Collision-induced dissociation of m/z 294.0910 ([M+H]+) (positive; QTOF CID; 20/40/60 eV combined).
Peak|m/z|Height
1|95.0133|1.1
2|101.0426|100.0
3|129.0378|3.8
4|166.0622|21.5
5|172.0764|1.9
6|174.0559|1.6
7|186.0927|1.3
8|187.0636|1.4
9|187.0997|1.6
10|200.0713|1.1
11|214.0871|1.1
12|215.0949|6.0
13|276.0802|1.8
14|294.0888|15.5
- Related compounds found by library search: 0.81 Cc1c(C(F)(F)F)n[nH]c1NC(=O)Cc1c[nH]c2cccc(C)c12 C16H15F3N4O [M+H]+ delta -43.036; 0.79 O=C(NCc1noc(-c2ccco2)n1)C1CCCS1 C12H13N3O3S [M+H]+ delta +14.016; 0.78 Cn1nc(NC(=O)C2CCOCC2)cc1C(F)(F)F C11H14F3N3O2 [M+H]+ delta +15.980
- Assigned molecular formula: C13H15N3O3S
- Main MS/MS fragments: 166.0622 C7H8N3O2+; 129.0378 C6H9OS+; 101.0426 C5H9S+
- Proposed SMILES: O=C(NCc1noc(-c2ccco2)n1)C1CCCSC1
